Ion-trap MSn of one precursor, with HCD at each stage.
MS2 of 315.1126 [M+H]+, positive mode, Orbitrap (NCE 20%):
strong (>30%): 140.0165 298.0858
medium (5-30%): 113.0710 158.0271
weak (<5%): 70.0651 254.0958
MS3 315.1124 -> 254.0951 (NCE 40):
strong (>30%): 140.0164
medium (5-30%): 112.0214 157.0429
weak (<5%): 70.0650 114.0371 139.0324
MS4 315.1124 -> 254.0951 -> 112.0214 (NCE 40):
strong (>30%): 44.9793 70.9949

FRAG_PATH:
C12H19N4O4S+ -(CH3NO2)-> C11H16N3O2S+ -(C6H10N2O2)-> C5H6NS+
Formula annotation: C12H18N4O4S. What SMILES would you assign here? Cc1nc(C)c(C(=O)NC(CCCNC(N)=O)C(=O)O)s1.
